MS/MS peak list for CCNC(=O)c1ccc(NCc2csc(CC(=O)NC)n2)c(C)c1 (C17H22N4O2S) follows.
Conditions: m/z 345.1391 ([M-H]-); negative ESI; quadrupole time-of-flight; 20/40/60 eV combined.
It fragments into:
#m/z (Th),Relative intensity,assignment
345.139,0.062,C17H21N4O2S-
288.118,1.000,C15H18N3OS-
247.091,0.026,C13H15N2OS-
189.103,0.077,C11H13N2O-
177.103,0.551,C10H13N2O-
106.066,0.222,C7H8N-
97.041,0.066,
